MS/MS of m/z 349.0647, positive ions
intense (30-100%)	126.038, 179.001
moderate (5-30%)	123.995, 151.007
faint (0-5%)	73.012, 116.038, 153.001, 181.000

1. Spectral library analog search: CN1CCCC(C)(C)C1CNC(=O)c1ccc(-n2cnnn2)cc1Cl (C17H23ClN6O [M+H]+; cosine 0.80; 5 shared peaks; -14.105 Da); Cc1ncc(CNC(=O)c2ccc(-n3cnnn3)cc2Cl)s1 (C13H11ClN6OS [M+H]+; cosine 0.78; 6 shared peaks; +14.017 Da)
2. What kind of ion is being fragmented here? [M+H]+
3. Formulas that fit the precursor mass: C11H11ClF6N4 (-0.6 ppm), C14H13ClN6OS (+4.1 ppm), C13H12ClF3N4O2 (-7.7 ppm); 132 CHNOPSFCl formulas within 10 ppm
4. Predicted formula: C14H13ClN6OS
5. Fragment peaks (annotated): 126.038 C6H8NS+, 123.995 C6H3ClN+
6. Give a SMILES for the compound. Cc1csc(C(C)NC(=O)c2ccc(-n3cnnn3)cc2Cl)n1
7. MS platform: Bruker timsTOF Pro 2
8. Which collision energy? 40 eV
9. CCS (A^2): 254.1
